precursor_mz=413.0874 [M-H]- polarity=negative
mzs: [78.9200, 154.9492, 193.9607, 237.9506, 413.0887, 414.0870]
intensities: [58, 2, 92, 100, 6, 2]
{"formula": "C21H23BrN2O2", "fragments": "237.9506 C9H5BrNO2-; 193.9607 C8H5BrN-; 78.9200 Br-", "diagnostic_ions": "78.9200 = bromide", "groups": "amide, benzene ring, piperidine, aryl bromide", "smiles": "O=C(NCC(=O)N1CCC(Cc2ccccc2)CC1)c1ccc(Br)cc1", "instrument": "Bruker timsTOF Pro 2", "collision_energy": "40 eV", "ccs": "193.5"}
